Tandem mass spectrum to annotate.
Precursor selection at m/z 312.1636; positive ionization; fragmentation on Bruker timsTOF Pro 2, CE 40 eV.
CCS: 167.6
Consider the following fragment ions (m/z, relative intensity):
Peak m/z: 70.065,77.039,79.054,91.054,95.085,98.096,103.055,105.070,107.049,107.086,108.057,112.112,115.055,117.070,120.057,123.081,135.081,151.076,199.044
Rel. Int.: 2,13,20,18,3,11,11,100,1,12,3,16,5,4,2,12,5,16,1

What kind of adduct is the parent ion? [M+H]+
Anyone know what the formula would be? C16H25NO3S
Give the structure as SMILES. COc1cc(C)cc(C)c1S(=O)(=O)N1CC(C)CC(C)C1
